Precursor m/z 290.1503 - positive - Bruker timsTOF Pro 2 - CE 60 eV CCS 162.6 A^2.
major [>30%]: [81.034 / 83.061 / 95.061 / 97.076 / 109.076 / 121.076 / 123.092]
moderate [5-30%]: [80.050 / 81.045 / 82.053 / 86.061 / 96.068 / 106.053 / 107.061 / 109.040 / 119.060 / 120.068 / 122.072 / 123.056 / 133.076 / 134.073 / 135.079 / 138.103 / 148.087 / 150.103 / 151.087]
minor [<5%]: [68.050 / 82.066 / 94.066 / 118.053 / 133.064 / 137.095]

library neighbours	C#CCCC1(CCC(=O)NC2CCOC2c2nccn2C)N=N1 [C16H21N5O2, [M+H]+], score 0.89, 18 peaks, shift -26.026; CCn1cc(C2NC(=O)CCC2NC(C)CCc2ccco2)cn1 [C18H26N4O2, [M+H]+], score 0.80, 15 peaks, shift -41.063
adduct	[M+H]+
formula	C15H19N3O3
fragments	123.092 C7H11N2+; 121.076 C7H9N2+; 81.034 C5H5O+
groups	amide; furan; imidazole
smiles	Cn1ccnc1C1OCCC1NC(=O)CCc1ccco1
